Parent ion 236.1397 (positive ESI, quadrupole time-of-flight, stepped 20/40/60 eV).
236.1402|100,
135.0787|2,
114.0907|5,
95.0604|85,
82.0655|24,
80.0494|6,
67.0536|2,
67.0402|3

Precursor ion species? [M+H-CH3OH]+. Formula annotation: C13H21N3O3. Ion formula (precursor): C12H18N3O2+. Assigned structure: N1(C(=O)Cc2ccnn2C)CC(OC)CC1COC.
